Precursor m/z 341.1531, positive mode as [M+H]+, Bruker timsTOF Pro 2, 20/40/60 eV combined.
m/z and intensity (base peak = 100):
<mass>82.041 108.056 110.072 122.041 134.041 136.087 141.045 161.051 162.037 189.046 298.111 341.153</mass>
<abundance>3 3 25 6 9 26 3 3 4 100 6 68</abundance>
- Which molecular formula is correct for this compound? C17H17FN6O
- Elucidated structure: c12nnc(C(C)NC(=O)c3cnn(-c4ccccc4F)c3)n1CCC2
- What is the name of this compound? 1-(2-fluorophenyl)-N-(1-{5H,6H,7H-pyrrolo[2,1-c][1,2,4]triazol-3-yl}ethyl)-1H-pyrazole-4-carboxamide
